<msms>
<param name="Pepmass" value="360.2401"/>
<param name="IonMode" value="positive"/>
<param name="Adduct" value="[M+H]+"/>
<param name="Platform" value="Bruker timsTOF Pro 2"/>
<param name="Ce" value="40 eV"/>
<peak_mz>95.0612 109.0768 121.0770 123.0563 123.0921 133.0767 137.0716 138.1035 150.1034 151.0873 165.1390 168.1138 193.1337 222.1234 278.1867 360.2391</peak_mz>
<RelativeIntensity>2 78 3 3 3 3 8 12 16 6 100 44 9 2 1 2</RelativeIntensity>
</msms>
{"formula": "C19H29N5O2", "smiles": "Cc1nn(CC(C)C)c(C)c1CC(=O)NC1CCOC1c1cnn(C)c1"}
